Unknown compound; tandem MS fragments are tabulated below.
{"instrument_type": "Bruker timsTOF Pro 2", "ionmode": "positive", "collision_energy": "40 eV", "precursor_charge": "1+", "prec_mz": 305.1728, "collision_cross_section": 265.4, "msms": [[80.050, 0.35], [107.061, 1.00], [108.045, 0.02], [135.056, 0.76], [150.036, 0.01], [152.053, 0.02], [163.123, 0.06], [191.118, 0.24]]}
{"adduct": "[M+H]+", "formula": "C14H20N6O2", "smiles": "CCC(C)n1ncc(C(=O)Nc2n[nH]c(OC)n2)c1C1CC1"}
